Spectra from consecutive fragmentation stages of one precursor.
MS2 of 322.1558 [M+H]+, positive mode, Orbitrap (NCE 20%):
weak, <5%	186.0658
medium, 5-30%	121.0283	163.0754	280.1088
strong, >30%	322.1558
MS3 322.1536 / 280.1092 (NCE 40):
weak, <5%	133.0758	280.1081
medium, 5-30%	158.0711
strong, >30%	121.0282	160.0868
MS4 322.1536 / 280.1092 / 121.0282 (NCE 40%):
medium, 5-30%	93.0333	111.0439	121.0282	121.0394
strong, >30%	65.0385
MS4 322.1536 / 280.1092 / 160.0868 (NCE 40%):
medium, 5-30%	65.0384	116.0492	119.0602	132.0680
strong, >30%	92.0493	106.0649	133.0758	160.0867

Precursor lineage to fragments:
C19H20N3O2+, minus C3H6 gives C16H14N3O2+, minus C9H9N3 gives C7H5O2+
C19H20N3O2+, minus C3H6 gives C16H14N3O2+, minus C7H4O2 gives C9H10N3+
MolecularFormula: C19H19N3O2
Output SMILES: CC(C)Oc1ccc(C(=O)Nc2cccc(-c3ccn[nH]3)c2)cc1
